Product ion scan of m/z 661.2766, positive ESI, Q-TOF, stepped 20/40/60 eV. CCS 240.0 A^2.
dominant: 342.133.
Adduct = [2M+Na]+
Formula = C18H17N5O
Fragments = 342.133 C18H17N5NaO+
